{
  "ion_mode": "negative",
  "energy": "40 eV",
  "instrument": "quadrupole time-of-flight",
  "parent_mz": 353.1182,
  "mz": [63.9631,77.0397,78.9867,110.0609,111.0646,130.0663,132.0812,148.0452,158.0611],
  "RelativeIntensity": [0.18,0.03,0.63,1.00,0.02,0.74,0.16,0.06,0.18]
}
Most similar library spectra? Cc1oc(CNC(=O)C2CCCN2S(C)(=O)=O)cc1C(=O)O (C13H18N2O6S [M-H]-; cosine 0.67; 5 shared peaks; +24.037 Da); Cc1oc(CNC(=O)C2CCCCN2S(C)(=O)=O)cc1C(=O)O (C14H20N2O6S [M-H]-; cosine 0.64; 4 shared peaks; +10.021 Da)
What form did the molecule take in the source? [M+HCOO]-
Determine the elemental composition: C15H20N2O3S
Determine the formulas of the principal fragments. 158.0611 C10H8NO-, 148.0452 C5H10NO2S-, 132.0812 C9H10N-, 130.0663 C9H8N-, 110.0609 C6H8NO-, 78.9867 CH3O2S-, 63.9631 O2S-
Unsaturation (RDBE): 7
What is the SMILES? O=S1(=O)CC(C)C(NC(=O)NC2CC2c2ccccc2)C1
